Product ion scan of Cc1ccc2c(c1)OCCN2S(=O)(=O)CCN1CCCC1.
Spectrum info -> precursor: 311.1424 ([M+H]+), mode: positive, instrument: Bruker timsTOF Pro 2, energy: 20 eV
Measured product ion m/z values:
84.0818 43
98.0968 94
120.0814 52
148.0764 999
162.0591 767
164.0746 945
311.1429 420
Ion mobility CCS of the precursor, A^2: 167.7
